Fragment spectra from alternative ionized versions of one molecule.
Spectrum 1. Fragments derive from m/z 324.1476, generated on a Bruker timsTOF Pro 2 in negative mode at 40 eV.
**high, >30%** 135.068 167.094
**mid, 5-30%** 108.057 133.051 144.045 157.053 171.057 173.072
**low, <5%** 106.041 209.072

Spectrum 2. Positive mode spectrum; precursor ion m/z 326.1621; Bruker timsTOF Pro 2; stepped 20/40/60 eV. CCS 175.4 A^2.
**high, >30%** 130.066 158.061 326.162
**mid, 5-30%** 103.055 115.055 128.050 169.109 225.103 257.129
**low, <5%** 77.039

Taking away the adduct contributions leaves 325.1549 from 324.1476 as [M-H]-; 325.1548 from 326.1621 as [M+H]+.
FORMULA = C17H19N5O2
FRAGMENTS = from the [M-H]- precursor, 173.072 C10H9N2O-, 167.094 C7H11N4O-, 144.045 C9H6NO-, 135.068 C6H7N4-, 133.051 C6H5N4-
SMILES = COC1CC(c2ncn[nH]2)N(Cc2cc3ccccc3[nH]c2=O)C1
